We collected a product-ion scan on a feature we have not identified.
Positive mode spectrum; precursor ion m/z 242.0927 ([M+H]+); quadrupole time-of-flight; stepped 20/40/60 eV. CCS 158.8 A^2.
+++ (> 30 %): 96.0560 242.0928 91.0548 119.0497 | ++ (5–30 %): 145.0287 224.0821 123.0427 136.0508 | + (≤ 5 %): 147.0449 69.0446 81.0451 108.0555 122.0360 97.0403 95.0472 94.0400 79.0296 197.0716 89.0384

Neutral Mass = 241.0851
Fragments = 224.0821 C13H10N3O+, 147.0449 C9H7O2+, 145.0287 C9H5O2+, 136.0508 C6H6N3O+, 119.0497 C8H7O+, 96.0560 C4H6N3+, 91.0548 C7H7+
Neutral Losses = H2O (water) to 224.0821
Diagnostic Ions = 91.0548 = benzyl/tropylium
Formula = C13H11N3O2
Rdbe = 10
Groups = amide, benzene ring
Smiles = O=C(Nc1cnccn1)C1COc2ccccc21
Name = N-(pyrazin-2-yl)-2,3-dihydro-1-benzofuran-3-carboxamide
